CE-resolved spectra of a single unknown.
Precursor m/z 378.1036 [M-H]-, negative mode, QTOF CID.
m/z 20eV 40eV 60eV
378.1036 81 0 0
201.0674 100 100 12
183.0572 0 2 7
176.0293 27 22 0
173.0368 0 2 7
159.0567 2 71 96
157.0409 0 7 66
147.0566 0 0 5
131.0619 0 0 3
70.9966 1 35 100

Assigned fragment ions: 201.0674 C11H9N2O2-; 176.0293 C8H6N3S-; 159.0567 C9H7N2O-; 157.0409 C9H5N2O-. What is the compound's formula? C19H17N5O2S. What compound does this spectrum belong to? 4-methyl-N-(2-oxo-2,3,4,5-tetrahydro-1H-1-benzazepin-7-yl)-2-(pyrimidin-2-yl)-1,3-thiazole-5-carboxamide. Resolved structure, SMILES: Cc1nc(-c2ncccn2)sc1C(=O)Nc1ccc2c(c1)CCCC(=O)N2.
